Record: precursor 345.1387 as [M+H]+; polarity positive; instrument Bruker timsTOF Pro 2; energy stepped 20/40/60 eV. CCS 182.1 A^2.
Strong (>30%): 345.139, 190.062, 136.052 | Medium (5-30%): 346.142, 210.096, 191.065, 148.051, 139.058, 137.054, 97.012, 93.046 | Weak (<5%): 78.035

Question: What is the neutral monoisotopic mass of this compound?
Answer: 344.1307
Question: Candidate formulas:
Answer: C17H20N4O2S (+2.1 ppm), C10H17FN10OS (+6.6 ppm), C10H25N4O5PS (+9.0 ppm); 74 CHNOPSFCl formulas within 10 ppm
Question: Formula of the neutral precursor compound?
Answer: C17H20N4O2S
Question: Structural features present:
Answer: amide, pyridine, thiophene
Question: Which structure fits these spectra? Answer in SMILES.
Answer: CC(C)(CNC(=O)CCn1nc2ccccn2c1=O)c1cccs1
